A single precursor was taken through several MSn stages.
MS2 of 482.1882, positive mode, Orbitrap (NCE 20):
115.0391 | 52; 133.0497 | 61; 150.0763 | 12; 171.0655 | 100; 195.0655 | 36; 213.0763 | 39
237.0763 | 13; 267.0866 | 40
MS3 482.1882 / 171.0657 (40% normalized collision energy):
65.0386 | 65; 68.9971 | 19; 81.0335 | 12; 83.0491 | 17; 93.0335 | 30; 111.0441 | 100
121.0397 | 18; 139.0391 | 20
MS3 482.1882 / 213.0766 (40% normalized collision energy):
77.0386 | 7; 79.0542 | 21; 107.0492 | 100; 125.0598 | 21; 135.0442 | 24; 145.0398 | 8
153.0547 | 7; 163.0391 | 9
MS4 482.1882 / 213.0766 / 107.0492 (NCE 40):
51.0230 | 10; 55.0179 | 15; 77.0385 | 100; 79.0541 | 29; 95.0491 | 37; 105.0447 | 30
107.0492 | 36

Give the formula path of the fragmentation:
C19H32NO13+, minus C11H21NO9 gives C8H11O4+
C19H32NO13+, minus C9H19NO8 gives C10H13O5+, minus C3H6O4 gives C7H7O+
{"adduct": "[M+NH4]+", "formula": "C19H28O13", "smiles": "Oc1c(OC)cc(OC2OC(COC3OCC(O)(CO)C3O)C(O)C(O)C2O)cc1OC"}
